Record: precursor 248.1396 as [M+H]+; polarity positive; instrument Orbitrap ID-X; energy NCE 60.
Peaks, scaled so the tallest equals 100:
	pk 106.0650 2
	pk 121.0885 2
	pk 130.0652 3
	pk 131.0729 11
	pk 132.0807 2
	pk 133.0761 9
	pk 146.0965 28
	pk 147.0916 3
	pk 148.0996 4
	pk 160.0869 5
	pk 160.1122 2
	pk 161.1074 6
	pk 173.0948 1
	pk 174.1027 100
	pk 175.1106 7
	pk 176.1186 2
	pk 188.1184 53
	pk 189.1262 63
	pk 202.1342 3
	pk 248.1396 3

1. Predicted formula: C13H17N3O2
2. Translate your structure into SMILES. C(Cc1c(C)nc2c(c(C)nn2C)c1C)C(=O)O
